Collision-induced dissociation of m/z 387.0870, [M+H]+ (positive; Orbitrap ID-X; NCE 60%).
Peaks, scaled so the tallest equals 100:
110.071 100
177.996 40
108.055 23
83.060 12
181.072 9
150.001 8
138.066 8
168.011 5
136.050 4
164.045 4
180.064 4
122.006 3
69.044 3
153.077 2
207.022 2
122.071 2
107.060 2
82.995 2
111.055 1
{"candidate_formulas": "C16H14N6O4S (0.0 ppm), C14H8F2N10O2 (-0.7 ppm), C10H21F3N2O6S2 (+1.1 ppm), C20H15FO7 (-1.2 ppm), C19H10F4N4O (+1.7 ppm); 98 CHNOPSFCl formulas within 5 ppm", "formula": "C16H14N6O4S", "fragments": "177.996 C8H4NO2S+; 110.071 C5H8N3+; 108.055 C5H6N3+", "smiles": "Cn1ccnc1C1(CNC(=O)c2cc3cc[nH]c(=O)c3s2)NC(=O)NC1=O"}
